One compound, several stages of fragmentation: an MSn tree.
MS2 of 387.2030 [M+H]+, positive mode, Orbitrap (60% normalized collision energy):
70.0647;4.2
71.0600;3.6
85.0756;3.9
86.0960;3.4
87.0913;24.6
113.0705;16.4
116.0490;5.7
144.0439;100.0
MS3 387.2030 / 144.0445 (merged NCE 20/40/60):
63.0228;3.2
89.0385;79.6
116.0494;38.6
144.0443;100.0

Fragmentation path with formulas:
C20H27N4O4+, minus C11H21N3O3 gives C9H6NO+
FORMULA	C20H26N4O4
SMILES	C1CN(C(=O)NC(C(=O)O)C(C)CC)CCN1C(=O)c1cc2ccccc2[nH]1
